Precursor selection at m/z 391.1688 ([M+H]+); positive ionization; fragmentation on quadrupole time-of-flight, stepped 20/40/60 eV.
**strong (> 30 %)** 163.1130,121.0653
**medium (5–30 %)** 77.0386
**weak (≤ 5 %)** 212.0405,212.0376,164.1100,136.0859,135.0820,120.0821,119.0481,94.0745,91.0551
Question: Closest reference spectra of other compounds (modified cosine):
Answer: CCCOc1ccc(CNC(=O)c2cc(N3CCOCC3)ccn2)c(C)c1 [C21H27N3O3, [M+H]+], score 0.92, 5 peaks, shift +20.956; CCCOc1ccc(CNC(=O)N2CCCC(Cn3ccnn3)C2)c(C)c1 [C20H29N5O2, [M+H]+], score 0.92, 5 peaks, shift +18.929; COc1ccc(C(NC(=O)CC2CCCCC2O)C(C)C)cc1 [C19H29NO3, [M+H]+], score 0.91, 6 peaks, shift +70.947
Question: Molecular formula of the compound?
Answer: C20H26N2O4S
Question: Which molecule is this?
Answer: 2-methyl-N-[(2-methyl-4-propoxyphenyl)methyl]-5-(methylsulfamoyl)benzamide
Question: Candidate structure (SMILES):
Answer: CCCOc1ccc(CNC(=O)c2cc(S(=O)(=O)NC)ccc2C)c(C)c1
